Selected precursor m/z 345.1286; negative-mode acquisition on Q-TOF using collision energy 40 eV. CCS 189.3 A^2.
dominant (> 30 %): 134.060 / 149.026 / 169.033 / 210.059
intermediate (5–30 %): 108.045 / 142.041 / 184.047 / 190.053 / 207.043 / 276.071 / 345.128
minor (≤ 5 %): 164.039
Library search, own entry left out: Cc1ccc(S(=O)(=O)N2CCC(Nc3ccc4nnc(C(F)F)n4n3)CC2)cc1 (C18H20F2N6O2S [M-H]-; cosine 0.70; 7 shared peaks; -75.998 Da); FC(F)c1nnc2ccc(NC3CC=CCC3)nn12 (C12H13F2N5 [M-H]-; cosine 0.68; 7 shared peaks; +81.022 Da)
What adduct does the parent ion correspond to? [M-H]-
Neutral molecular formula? C16H16F2N6O
Deduce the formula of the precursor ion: C16H15F2N6O-
Write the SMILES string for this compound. Oc1cccc(N2CCN(c3ccc4nnc(C(F)F)n4n3)CC2)c1
